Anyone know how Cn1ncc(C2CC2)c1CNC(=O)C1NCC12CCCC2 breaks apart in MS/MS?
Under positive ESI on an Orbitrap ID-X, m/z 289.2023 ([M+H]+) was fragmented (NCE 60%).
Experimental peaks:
large [> 30 %]: 94.0647 [C6H8N+],110.0960 [C7H12N+],135.0913 [C8H11N2+],108.0804 [C7H10N+],67.0539 [C5H7+],79.0538 [C6H7+],120.0678 [C7H8N2+],119.0600 [C7H7N2+],93.0569 [C6H7N+],95.0488 [C6H7O+],56.0492 [C3H6N+] | medium [5–30 %]: 80.0491 [C5H6N+]
